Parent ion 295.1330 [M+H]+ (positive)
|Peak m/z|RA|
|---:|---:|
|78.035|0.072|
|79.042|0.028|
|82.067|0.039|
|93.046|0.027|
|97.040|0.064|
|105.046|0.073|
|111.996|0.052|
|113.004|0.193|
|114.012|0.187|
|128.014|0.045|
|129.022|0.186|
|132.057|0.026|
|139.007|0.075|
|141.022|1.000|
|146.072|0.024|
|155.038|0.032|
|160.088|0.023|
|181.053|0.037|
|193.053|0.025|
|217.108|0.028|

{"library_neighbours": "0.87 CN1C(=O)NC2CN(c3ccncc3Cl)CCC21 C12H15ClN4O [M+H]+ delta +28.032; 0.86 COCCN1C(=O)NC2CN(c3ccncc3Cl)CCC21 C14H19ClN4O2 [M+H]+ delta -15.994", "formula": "C14H19ClN4O", "precursor_ion": "C14H20ClN4O+", "name": "(3aR,7aS)-5-(3-chloropyridin-4-yl)-1-(propan-2-yl)-octahydro-1H-imidazo[4,5-c]pyridin-2-one", "smiles": "CC(C)N1C(=O)NC2CN(c3ccncc3Cl)CCC21", "instrument": "Bruker timsTOF Pro 2", "collision_energy": "60 eV", "ccs": "165.2"}
